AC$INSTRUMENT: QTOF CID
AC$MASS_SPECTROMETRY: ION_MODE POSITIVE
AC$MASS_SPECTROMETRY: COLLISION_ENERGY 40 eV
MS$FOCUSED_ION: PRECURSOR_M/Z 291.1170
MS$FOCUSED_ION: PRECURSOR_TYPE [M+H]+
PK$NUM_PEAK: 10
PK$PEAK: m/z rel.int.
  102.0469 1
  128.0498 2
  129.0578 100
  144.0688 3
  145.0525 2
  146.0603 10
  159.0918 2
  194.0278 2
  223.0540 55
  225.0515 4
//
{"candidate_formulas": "C10H21F3N2S2 (-0.4 ppm), C12H16F6O (-2.8 ppm), C15H18N2O2S (+2.8 ppm), C13H20FO4P (+4.8 ppm), C17H19ClO2 (+8.2 ppm); 38 CHNOPSFCl formulas within 10 ppm", "formula": "C15H18N2O2S", "groups": "sulfonamide, benzene ring, pyridine", "name": "N-(1-cyclopropylethyl)-N-methylisoquinoline-8-sulfonamide", "smiles": "CC(C1CC1)N(C)S(=O)(=O)c1cccc2ccncc12"}
